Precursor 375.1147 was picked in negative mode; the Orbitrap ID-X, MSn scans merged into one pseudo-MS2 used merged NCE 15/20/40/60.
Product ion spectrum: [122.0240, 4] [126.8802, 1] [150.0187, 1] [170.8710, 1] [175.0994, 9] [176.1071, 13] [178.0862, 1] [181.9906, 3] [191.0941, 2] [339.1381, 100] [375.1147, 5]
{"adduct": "[M+Cl]-", "formula": "C16H24N2O4S", "smiles": "CC(C)(C)C(=O)Nc1ccc(S(=O)(=O)NCC2CCCO2)cc1"}
